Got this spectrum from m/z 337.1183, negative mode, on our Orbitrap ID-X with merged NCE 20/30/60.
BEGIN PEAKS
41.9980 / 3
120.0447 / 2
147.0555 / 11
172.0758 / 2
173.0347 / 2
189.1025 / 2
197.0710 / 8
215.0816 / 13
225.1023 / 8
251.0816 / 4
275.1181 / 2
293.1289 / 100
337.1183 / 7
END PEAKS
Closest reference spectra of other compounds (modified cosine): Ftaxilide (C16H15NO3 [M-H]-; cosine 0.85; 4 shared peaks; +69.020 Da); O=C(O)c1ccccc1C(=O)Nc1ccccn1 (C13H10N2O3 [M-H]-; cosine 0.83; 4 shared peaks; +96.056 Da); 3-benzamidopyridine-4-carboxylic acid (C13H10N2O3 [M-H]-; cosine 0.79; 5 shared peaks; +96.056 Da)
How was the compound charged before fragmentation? [M-H]-
Formula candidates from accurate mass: C13H19N6O3P (-0.1 ppm), C19H18N2O4 (-3.2 ppm), C12H23F4O4P (-4.2 ppm), C15H14N8O2 (+4.7 ppm); 34 CHNOPSFCl formulas within 5 ppm
Formula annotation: C19H18N2O4
Annotate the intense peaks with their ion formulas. 293.1289 C18H17N2O2-; 225.1023 C14H13N2O-; 215.0816 C12H11N2O2-; 197.0710 C12H9N2O-; 147.0555 C8H7N2O-
Is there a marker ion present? 41.9980 = cyanate
In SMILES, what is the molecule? Cc1ccc(NC(=O)c2ccccc2C(=O)O)cc1NC(=O)C1CC1
